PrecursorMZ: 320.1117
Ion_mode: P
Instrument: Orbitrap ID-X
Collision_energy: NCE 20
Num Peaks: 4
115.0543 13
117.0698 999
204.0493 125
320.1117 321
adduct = [M+H]+
formula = C15H12F3N5
fragments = 204.0493 C6H5F3N5+; 117.0698 C9H9+
rdbe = 11
groups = benzene ring; pyrimidine; trifluoromethyl
smiles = FC(F)(F)c1cc(NCC2Cc3ccccc32)n2ncnc2n1
name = N-({bicyclo[4.2.0]octa-1,3,5-trien-7-yl}methyl)-5-(trifluoromethyl)-[1,2,4]triazolo[1,5-a]pyrimidin-7-amine
